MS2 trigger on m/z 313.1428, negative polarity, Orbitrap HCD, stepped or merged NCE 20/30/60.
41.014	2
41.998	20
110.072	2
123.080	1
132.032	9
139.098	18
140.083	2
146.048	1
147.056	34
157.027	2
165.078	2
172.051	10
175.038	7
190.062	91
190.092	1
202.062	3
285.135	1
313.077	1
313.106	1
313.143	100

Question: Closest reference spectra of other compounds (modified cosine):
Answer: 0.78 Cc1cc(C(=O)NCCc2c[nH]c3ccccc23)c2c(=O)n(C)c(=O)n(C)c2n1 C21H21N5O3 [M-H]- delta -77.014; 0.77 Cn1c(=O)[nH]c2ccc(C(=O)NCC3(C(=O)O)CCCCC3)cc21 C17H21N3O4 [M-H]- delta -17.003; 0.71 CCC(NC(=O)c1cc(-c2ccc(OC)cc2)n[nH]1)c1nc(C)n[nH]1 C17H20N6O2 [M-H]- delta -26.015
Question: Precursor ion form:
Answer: [M-H]-
Question: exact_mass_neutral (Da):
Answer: 314.1491
Question: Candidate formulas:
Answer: C20H23FS (-1.2 ppm), C14H23ClN4O2 (-2.8 ppm), C15H18N6O2 (+3.0 ppm), C9H20F2N6O4 (-4.2 ppm); 18 CHNOPSFCl formulas within 5 ppm
Question: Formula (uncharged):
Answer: C15H18N6O2
Question: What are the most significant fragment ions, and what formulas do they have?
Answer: 190.062 C9H8N3O2-, 172.051 C9H6N3O-, 147.056 C8H7N2O-, 139.098 C6H11N4-, 41.998 CNO-
Question: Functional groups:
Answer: amide, benzene ring, imidazole
Question: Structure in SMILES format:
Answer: CC(C)c1n[nH]c(CNC(=O)c2ccc3[nH]c(=O)n(C)c3c2)n1
